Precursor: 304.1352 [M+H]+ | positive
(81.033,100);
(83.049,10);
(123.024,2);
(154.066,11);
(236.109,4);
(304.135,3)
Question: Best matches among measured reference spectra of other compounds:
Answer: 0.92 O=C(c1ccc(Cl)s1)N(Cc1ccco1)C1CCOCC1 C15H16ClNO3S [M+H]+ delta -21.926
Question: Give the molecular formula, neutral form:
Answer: C17H18FNO3
Question: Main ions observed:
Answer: 236.109 C13H15FNO2+, 154.066 C8H9FNO+, 83.049 C5H7O+, 81.033 C5H5O+
Question: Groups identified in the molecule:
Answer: amide; benzene ring; furan; aryl fluoride
Question: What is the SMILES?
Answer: O=C(c1ccccc1F)N(Cc1ccco1)C1CCOCC1
Question: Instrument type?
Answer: Orbitrap ID-X
Question: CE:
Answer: NCE 15%
